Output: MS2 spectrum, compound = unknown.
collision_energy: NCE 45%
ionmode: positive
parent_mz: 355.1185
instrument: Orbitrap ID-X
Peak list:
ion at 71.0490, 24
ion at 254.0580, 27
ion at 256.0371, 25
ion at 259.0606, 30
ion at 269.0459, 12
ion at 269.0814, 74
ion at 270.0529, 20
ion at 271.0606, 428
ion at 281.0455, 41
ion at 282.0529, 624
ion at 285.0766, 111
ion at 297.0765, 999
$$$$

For [M+H]+ the neutral molecule weighs 355.1185 - 1.0073 = 354.1112.
49 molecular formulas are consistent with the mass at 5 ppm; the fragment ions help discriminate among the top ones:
C11H20F2N6OS2 +1.2 ppm, 95%
C20H18O6 +2.5 ppm, 99%
C12H19F5O6 +2.9 ppm, 98%
C18H20F2O3S +3.1 ppm, 99%
C10H16F2N6O6 +3.6 ppm, 97%
Rather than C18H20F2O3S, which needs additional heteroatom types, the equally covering C20H18O6 is selected (+2.5 ppm, RDBE 12).
Reading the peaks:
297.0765 C17H13O5+, loss of C3H6O
285.0766 C16H13O5+, loss of C4H6O
282.0529 C16H10O5+, loss of C4H9O
281.0455 C16H9O5+, loss of C4H10O
271.0606 C15H11O5+, loss of C5H8O
269.0814 C16H13O4+, loss of C4H6O2
Final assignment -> Chaetoxanthone B, C20H18O6, COc1cccc2oc3cc4c(c(O)c3c(=O)c12)C1CCCC(C)(O4)O1
